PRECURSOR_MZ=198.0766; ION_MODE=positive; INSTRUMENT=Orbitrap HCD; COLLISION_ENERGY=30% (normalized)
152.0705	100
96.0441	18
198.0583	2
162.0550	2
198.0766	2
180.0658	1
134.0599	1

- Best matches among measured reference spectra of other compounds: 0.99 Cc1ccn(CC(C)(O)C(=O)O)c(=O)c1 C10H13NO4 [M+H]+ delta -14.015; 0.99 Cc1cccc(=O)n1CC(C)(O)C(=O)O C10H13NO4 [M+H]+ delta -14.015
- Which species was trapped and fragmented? [M+H]+
- What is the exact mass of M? 197.0688
- Determine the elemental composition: C9H11NO4
- What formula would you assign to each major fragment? 152.0705 C8H10NO2+; 96.0441 C5H6NO+
- Can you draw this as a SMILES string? CC(O)(Cn1ccccc1=O)C(=O)O
